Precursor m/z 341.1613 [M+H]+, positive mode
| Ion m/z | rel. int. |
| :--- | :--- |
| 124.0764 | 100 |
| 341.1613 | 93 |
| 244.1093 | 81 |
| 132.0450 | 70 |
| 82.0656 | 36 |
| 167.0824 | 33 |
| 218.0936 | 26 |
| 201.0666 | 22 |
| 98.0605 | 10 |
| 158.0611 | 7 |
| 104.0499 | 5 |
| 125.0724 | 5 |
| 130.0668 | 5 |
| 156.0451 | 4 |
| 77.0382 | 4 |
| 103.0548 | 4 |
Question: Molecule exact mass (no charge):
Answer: 340.1535
Question: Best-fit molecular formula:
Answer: C18H20N4O3
Question: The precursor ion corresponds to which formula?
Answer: C18H21N4O3+
Question: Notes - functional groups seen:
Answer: nitrile, urea, benzene ring
Question: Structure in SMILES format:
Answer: C(=O)(NC(C)c1c(C)noc1C)N1CC(Oc2ccc(C#N)cc2)C1
Question: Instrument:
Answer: Bruker timsTOF Pro 2
Question: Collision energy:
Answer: 20/40/60 eV combined
Question: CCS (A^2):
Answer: 266.4
